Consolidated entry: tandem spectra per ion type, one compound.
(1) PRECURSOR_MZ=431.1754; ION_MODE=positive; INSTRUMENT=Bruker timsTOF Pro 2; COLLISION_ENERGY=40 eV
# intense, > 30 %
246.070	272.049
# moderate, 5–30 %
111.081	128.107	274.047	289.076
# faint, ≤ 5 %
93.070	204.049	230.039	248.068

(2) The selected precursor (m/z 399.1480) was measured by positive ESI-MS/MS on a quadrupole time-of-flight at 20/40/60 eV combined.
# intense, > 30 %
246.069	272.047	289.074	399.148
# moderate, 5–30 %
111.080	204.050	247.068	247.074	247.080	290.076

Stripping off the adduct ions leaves 430.1681 from 431.1754 as [M+H]+, 430.1669 from 399.1480 as [M+H-CH3OH]+.
- Candidate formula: C21H26N4O4S
- What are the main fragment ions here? from the [M+H]+ precursor, 246.070 C12H12N3OS+; 128.107 C7H14NO+; 111.081 C7H11O+
- What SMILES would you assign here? COC1(C(C)NC(=O)Nc2nc(-c3ccc4c(c3)CCC(=O)N4)cs2)CCOCC1
